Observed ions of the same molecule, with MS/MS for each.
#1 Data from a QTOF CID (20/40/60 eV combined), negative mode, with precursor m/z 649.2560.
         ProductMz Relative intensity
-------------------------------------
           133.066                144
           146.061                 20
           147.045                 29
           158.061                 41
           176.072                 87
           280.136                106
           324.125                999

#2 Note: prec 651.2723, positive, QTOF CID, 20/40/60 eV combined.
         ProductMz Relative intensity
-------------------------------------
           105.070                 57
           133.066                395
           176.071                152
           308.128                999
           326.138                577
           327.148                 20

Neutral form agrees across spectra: 325.1316 from 649.2560 as [2M-H]-; 325.1325 from 651.2723 as [2M+H]+.
{"formula": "C19H19NO4", "fragments": "from the [2M-H]- precursor, 324.125 C19H18NO4-; 280.136 C18H18NO2-; 176.072 C10H10NO2-; 158.061 C10H8NO-; 133.066 C9H9O-", "name": "3-{2-[(3,4-dihydro-2H-1-benzopyran-3-yl)formamido]ethyl}benzoic acid", "smiles": "O=C(O)c1cccc(CCNC(=O)C2COc3ccccc3C2)c1"}
